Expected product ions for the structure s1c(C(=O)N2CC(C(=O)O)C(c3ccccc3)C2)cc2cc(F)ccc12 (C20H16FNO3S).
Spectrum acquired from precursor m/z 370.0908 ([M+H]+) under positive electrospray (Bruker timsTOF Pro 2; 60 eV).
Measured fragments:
strong (>30%): 107.029 151.001 [C8H4FS+] 178.996 [C9H4FOS+]
weak (<5%): 127.055 [C10H7+] 128.062 [C10H8+] 129.070 [C10H9+]
CCS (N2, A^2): 187.1
